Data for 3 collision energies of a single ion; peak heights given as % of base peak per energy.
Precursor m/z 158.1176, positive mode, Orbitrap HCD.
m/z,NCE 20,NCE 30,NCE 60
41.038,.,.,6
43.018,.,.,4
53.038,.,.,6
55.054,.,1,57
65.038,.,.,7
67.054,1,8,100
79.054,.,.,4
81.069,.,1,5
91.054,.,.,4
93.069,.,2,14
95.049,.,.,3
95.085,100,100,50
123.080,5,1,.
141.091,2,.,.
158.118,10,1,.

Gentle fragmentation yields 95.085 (C7H11+) as the main ion, while stronger fragmentation makes 67.054 (C5H7+) the main ion.
ADDUCT	[M+H]+
FRAGMENTS	95.085 C7H11+, 93.069 C7H9+, 67.054 C5H7+, 55.054 C4H7+
FORMULA	C8H15NO2
CLASS	Organic acids and derivatives > Carboxylic acids and derivatives > Amino acids, peptides, and analogues
NAME	tranexamic acid
SMILES	NCC1CCC(C(=O)O)CC1
